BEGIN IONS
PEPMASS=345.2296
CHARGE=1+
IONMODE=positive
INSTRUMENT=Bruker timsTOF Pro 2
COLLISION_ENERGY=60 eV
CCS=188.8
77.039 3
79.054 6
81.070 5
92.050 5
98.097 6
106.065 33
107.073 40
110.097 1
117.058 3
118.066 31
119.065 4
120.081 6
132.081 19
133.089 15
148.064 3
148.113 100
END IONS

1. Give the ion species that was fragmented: [M+H]+
2. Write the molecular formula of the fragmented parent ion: C19H29N4O2+
3. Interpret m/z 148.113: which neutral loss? C9H15N3O2
4. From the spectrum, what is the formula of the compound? C19H28N4O2
5. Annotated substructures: lactam, urea, pyridine, piperazine
6. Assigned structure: Cc1cccnc1C(NC(=O)N1CC(=O)NC2CCCCC21)C(C)C
